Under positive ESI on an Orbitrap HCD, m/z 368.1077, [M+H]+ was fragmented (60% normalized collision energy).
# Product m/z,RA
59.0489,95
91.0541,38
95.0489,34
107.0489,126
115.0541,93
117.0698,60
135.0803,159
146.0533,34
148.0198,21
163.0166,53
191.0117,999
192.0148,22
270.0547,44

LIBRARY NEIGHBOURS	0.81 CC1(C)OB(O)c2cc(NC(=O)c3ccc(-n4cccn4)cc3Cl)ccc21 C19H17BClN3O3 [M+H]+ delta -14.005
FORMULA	C17H14BF4NO3
CLASS	Benzenoids > Benzene and substituted derivatives > Trifluoromethylbenzenes
SMILES	CC1(C)OB(O)c2cc(NC(=O)c3ccc(F)cc3C(F)(F)F)ccc21
NAME	Acoziborole
